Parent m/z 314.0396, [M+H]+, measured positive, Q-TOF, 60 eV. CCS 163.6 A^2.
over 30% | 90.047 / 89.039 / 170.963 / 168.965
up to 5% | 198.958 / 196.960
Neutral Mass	313.0314
Formula	C13H16BrNO3
Rdbe	6
Smiles	CCCN(CC(=O)O)C(=O)c1cc(C)cc(Br)c1
